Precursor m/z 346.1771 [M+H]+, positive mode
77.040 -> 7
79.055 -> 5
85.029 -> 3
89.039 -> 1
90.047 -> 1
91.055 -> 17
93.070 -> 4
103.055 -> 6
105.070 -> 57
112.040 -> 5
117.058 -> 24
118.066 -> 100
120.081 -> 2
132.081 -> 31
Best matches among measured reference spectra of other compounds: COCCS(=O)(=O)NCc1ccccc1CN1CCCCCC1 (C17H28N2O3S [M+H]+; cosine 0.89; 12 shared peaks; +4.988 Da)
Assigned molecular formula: C18H23N3O4
Which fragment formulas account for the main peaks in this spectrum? 132.081 C9H10N+, 118.066 C8H8N+, 105.070 C8H9+
Are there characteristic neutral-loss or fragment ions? 91.055 = benzyl/tropylium; 77.040 = phenyl
Compound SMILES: Cc1cc(OCC(=O)NCc2ccccc2CN2CCOCC2)no1
Substance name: 2-[(5-methyl-1,2-oxazol-3-yl)oxy]-N-({2-[(morpholin-4-yl)methyl]phenyl}methyl)acetamide
Instrument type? Bruker timsTOF Pro 2
Collision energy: 60 eV
CCS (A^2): 171.4
